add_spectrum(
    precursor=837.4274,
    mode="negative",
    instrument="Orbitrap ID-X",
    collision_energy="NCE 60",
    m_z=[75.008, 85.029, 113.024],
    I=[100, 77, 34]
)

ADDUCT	[M-H]-
NEUTRAL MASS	838.4351
FORMULA	C43H66O16
PRECURSOR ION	C43H65O16-
FRAGMENTS	113.024 C5H5O3-, 85.029 C4H5O2-, 75.008 C2H3O3-
DIAGNOSTIC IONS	113.024 = hexuronic-acid or hexose ring fragment
SMILES	O(C1OC(C(=O)O)C(O)C(O)C1O)C1CCC2(C)C(CCC3(C)C2CC=C2C4CC(C)(C(=O)OC)CCC4(C(=O)OC4OC(CO)C(O)C(O)C4O)CCC23C)C1(C)C
REPORTED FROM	Talinum fruticosum, Chenopodium quinoa
